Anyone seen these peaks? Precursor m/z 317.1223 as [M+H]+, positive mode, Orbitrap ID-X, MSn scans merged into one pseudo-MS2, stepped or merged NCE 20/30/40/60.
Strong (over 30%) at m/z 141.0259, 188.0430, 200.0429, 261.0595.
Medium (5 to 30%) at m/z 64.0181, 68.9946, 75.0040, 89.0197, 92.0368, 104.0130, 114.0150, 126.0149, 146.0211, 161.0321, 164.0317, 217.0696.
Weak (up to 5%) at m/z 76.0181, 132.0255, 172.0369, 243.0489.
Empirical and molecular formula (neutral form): C13H15F3N4O2
Structure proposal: CC(C)(C)OC(=O)NCc1nnc2cc(C(F)(F)F)ccn12
